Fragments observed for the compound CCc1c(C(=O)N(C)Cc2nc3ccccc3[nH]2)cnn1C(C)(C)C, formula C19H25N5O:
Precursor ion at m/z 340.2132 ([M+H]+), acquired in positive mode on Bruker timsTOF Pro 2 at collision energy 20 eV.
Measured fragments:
<pre>
179.1186 / 100.0
123.0562 / 60.7
340.2144 / 52.3
284.1516 / 11.8
162.1035 / 5.2
</pre>
CCS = 189.2
